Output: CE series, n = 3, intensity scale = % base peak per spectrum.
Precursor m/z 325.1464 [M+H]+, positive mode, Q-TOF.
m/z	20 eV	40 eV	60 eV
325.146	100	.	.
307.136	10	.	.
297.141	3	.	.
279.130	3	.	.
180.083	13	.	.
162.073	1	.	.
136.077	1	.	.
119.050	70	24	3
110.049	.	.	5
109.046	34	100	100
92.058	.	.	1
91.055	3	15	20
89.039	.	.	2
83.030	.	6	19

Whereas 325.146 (C18H18FN4O+) is the most intense fragment under gentle conditions, 109.046 (C7H6F+) prevails under harsh ones.
- Best-fit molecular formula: C18H17FN4O
- Please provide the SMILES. C(c1ccccc1F)n1nnc(NC(=O)c2cccc(C)c2)c1C
